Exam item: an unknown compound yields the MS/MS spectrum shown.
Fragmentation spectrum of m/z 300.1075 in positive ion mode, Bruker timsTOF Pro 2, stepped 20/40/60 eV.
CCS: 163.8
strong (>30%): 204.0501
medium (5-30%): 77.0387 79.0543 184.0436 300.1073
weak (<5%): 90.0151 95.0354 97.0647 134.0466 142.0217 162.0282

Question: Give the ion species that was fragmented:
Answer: [M+H]+
Question: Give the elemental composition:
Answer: C12H12F3N5O
Question: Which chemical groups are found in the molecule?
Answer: alcohol; aniline nitrogen; pyrimidine; trifluoromethyl
Question: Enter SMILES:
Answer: OCC1C=CC(Nc2cc(C(F)(F)F)nc3ncnn23)C1
